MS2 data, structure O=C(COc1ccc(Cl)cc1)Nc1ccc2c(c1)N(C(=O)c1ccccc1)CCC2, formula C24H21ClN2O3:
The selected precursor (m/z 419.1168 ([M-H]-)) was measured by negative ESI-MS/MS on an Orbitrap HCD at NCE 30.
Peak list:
+ (<5%): 251.1182,126.0109,166.9893 | ++ (5-30%): 252.1018,419.1161 | +++ (>30%): 126.9948,361.1100
